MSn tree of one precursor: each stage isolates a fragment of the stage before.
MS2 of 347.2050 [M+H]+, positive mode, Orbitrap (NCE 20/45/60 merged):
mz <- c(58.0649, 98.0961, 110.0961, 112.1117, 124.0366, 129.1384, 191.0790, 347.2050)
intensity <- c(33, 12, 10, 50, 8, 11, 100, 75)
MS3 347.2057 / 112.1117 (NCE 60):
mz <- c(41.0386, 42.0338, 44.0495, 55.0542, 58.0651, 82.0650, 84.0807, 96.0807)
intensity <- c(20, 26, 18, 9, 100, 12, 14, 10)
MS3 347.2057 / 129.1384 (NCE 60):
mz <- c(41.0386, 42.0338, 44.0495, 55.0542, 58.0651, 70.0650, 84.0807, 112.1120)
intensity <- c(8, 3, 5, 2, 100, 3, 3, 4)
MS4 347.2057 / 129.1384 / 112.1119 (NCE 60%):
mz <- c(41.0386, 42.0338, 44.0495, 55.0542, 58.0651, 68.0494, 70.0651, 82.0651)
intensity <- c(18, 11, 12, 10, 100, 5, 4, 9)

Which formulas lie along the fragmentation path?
C16H26F3N4O+, minus C9H12F3N3O gives C7H14N+
C16H26F3N4O+, minus C9H9F3N2O gives C7H17N2+, minus H3N gives C7H14N+
Determine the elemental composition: C16H25F3N4O. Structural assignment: Cc1nn(CC(F)(F)F)c(C)c1CC(=O)NCC1CCCN(C)C1.
